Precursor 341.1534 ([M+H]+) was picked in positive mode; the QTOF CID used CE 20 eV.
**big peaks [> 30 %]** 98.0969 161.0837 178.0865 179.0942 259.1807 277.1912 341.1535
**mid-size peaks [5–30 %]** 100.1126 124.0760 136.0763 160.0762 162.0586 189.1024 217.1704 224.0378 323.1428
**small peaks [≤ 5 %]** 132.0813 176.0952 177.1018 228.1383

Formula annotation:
C16H24N2O4S
functional_groups:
carboxylic acid; aniline nitrogen; sulfonamide; benzene ring
Which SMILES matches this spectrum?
CN(c1cccc(CCC(=O)O)c1)S(=O)(=O)N1CCCCCC1
